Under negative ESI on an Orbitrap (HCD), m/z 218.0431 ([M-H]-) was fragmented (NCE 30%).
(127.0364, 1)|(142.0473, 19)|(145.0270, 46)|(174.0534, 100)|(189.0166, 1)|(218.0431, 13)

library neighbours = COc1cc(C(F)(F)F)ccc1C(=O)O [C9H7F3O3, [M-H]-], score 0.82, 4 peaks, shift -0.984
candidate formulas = C7H5N7O2 (-0.4 ppm), C9H8F3NO2 (-1.5 ppm), C12H7F2NO (+3.7 ppm); 4 CHNOPSFCl formulas within 5 ppm
formula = C9H8F3NO2
smiles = O=C(O)CNc1cccc(C(F)(F)F)c1
